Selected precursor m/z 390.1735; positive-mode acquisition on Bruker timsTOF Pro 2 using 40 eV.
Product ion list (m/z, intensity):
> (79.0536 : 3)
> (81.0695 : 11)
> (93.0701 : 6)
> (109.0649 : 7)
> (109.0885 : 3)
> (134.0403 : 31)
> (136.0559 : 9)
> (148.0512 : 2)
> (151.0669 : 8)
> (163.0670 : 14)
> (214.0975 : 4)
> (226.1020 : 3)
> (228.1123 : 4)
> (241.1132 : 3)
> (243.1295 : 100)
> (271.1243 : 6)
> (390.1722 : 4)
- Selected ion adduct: [M+H]+
- Formula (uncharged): C22H20FN5O
- Inferred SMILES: N#Cc1ccc(F)cc1CN1CC2CCCC2(c2nc(-c3cccnc3)no2)C1
